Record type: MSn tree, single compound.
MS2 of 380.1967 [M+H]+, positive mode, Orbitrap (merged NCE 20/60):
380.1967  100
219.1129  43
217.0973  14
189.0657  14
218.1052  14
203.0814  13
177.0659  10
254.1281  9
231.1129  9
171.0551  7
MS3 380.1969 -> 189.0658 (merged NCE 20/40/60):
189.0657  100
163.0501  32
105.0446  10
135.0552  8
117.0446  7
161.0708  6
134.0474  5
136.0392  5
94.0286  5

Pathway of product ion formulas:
C22H26N3O3+ -(C12H17NO)-> C10H9N2O2+
Formula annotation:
C22H25N3O3
Structure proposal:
CCc1ccc(NC(=O)Cn2c(C(C)C)nc3cc4c(cc32)OCCO4)cc1
